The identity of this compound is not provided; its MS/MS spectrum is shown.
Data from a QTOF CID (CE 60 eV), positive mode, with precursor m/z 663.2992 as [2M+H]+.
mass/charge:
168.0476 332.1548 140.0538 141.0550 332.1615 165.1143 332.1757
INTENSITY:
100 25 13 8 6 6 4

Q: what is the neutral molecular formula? C16H21N5OS
2D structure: CCCc1nc(C)c(C(=O)N2CCN(c3ncccn3)CC2)s1
